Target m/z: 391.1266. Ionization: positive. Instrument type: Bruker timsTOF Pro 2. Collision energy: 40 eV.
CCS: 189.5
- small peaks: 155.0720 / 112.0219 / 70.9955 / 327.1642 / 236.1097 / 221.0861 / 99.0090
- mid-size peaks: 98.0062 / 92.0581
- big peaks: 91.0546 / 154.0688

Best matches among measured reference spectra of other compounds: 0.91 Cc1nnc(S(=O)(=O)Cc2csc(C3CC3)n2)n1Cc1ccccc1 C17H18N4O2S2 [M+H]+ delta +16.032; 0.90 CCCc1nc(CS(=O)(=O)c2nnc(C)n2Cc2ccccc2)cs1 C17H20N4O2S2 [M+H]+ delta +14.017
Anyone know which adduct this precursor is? [M+H]+
Formulas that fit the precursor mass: C11H20ClN10O2P (-0.9 ppm), C18H22N4O2S2 (+2.3 ppm), C12H16F2N8O5 (-4.7 ppm); 155 CHNOPSFCl formulas within 10 ppm
Formula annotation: C18H22N4O2S2
Inferred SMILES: Cc1nnc(S(=O)(=O)Cc2csc(C(C)(C)C)n2)n1Cc1ccccc1
Best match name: 4-benzyl-3-[(2-tert-butyl-1,3-thiazol-4-yl)methanesulfonyl]-5-methyl-4H-1,2,4-triazole
